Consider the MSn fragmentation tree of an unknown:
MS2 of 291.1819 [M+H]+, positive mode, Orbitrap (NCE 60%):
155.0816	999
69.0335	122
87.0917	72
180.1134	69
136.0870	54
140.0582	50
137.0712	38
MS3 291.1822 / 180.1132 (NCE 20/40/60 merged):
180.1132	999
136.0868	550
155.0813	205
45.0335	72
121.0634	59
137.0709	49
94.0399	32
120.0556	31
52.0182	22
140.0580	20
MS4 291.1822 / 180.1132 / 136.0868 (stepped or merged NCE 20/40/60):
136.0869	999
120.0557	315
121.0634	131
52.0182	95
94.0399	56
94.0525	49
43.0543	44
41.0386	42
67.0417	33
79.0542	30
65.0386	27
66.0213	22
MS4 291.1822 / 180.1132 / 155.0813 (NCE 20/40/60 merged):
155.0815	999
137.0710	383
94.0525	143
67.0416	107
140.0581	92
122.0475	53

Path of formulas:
C15H23N4O2+, minus C6H9NO gives C9H14N3O+, minus C2H4O gives C7H10N3+
FORMULA: C15H22N4O2
SMILES: CC(C)c1cc(C(=O)N2CCN(C(=O)C3CC3)CC2)n[nH]1
